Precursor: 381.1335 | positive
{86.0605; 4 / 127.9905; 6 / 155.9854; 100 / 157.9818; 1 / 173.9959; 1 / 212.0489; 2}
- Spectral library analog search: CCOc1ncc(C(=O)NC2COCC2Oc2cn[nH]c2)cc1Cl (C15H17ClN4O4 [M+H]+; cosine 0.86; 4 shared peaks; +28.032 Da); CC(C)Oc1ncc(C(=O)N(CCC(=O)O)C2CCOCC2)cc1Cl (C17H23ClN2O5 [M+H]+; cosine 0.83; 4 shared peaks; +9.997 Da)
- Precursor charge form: [M+H]+
- What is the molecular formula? C17H21ClN4O4
- Which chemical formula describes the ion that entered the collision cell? C17H22ClN4O4+
- Determine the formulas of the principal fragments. 155.9854 C6H3ClNO2+; 127.9905 C5H3ClNO+; 86.0605 C4H8NO+
- Structural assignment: Cc1nnc(C2CC(O)CN2C(=O)c2cnc(OCC(C)C)c(Cl)c2)o1
- MS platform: Bruker timsTOF Pro 2
- Which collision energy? 40 eV
